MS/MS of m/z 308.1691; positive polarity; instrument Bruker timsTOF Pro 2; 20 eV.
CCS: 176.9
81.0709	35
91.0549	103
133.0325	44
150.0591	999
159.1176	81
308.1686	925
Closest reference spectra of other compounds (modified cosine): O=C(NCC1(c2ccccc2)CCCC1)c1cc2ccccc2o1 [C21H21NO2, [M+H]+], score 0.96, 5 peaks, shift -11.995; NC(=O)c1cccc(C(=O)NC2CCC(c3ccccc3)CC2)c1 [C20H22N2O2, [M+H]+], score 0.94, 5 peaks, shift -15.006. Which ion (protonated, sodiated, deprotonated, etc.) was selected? [M+H]+. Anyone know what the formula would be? C17H25NO2S. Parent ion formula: C17H26NO2S+. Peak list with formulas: 159.1176 C12H15+, 150.0591 C5H12NO2S+, 91.0549 C7H7+. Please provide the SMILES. O=S1(=O)CCCC1CNC1CCC(Cc2ccccc2)C1.
